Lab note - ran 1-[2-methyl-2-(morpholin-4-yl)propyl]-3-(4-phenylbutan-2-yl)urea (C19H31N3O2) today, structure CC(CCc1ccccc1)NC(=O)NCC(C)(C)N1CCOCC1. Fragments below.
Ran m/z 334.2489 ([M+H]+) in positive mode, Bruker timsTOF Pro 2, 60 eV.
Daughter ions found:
tall: 91.055
medium: 88.076 72.081
